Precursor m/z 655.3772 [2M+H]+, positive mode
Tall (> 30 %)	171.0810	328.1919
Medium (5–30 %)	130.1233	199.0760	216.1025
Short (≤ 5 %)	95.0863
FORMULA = C20H25NO3
FRAGMENTS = 328.1919 C20H26NO3+; 216.1025 C13H14NO2+; 199.0760 C13H11O2+; 171.0810 C12H11O+; 130.1233 C7H16NO+; 95.0863 C7H11+
SMILES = COc1ccc2cccc(CC(=O)NC3CCC(CO)CC3)c2c1
NAME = 2-(7-methoxynaphthalen-1-yl)-N-[(1s,4s)-4-(hydroxymethyl)cyclohexyl]acetamide
INSTRUMENT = Bruker timsTOF Pro 2
COLLISION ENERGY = stepped 20/40/60 eV
CCS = 260.0
